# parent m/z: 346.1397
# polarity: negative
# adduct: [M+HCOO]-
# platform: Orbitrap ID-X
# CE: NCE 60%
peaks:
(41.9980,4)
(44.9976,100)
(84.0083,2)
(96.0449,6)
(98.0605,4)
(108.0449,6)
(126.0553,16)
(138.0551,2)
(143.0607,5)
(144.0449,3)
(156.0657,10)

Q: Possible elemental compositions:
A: C12H23F3NO2P (-1.2 ppm), C10H24ClN3O5 (+3.5 ppm), C16H19N3O3 (-3.8 ppm); 15 CHNOPSFCl formulas within 5 ppm
Q: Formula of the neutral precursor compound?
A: C16H19N3O3
Q: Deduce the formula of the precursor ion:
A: C17H20N3O5-
Q: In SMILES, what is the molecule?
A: c1ccnn1-c1ccc(C(O)CNC(=O)C2CCOC2)cc1
Q: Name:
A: N-{2-hydroxy-2-[4-(1H-pyrazol-1-yl)phenyl]ethyl}oxolane-3-carboxamide
